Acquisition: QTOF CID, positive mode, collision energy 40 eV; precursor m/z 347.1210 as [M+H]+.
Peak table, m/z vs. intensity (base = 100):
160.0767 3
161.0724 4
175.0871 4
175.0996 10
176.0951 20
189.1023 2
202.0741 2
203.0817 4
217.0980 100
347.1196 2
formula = C18H16F2N2O3
smiles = C(Oc1ccc(F)cc1F)C(=O)Nc1ccc2c(c1)CCC(=O)N2C
